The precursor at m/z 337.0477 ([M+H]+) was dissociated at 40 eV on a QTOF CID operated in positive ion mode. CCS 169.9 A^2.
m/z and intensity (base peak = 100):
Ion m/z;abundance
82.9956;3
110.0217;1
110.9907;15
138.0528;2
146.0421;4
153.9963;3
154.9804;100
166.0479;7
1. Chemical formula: C12H11F3N2O4S
2. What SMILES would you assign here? O=C(O)c1ccc(C(=O)NC2CCN(CC(F)(F)F)C2=O)s1
